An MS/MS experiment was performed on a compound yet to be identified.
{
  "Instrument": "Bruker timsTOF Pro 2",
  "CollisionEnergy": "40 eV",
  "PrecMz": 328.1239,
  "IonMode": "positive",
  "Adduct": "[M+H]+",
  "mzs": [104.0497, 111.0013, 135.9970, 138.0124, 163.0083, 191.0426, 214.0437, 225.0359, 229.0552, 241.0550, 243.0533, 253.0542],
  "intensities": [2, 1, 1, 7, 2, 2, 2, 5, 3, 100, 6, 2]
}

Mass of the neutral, [M+H]+ basis: 328.1239 - 1.0073 = 327.1166 Da
Mass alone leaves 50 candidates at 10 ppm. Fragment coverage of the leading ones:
C10H16F3N5O4 +3.6 ppm, 94%
C16H17N5OS +3.8 ppm, 95%
C15H19ClFN3O2 +5.0 ppm, 91%
C14H19FN3O3P +5.6 ppm, 92%
C13H15F2N5O3 +7.1 ppm, 93%
Fragment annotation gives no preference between C16H17N5OS and C10H16F3N5O4; C16H17N5OS is the formula (+3.8 ppm, RDBE 11).
Main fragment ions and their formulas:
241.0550 C12H9N4S+, loss of C4H9NO
229.0552 C11H9N4S+, loss of C5H9NO
138.0124 C5H4N3S+, loss of C11H14N2O
So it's CON(C)C1CN(c2ncnc3c(-c4ccccc4)nsc23)C1, which fits C16H17N5OS.
